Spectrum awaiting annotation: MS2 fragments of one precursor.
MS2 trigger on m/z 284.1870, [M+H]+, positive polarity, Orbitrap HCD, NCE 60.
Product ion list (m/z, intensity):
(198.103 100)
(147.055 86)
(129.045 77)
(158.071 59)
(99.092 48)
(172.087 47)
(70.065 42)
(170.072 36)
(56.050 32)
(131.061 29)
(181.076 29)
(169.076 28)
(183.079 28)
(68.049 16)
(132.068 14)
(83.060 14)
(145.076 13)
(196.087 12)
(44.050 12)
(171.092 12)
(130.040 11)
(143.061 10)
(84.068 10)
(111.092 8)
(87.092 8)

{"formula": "C16H21N5", "smiles": "c1ccc2nc(N3CCC(N4CCNCC4)C3)cnc2c1"}
